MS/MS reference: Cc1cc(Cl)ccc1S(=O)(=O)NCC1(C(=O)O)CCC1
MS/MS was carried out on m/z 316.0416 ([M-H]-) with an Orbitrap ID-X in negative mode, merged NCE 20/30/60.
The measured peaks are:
ProductMz = 77.9651, 78.9730, 79.9807, 140.0271, 203.9889, 316.0409
rel_int = 4, 4, 8, 14, 100, 33
assignment = NO2S-, HNO2S-, H2NO2S-, -, C7H7ClNO2S-, C13H15ClNO4S-
